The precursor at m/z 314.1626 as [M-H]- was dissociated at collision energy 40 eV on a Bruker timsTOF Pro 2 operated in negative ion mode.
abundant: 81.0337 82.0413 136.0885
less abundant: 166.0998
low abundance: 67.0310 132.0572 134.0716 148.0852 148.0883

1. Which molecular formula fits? C16H21N5O2
2. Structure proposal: c1ccc(C(C)NC(=O)Nc2ccnn2CC2CCOC2)nc1
